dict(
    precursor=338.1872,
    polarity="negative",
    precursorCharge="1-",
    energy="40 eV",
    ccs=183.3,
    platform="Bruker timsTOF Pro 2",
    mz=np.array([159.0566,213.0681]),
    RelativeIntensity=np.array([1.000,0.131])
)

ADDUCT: [M-H]-
FORMULA: C20H25N3O2
SMILES: O=C(CCCc1nc2ccccc2c(=O)[nH]1)N1CCC(CC2CC2)C1
